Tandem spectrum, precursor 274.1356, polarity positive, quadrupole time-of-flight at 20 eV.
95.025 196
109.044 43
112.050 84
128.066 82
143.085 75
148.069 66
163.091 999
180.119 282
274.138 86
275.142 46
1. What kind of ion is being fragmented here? [M+H]+
2. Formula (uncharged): C15H16FN3O
3. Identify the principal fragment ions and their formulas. 180.119 C11H15FN+, 163.091 C11H12F+, 95.025 C4H3N2O+
4. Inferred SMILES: Cc1cc(C(NC(=O)c2cn[nH]c2)C2CC2)ccc1F
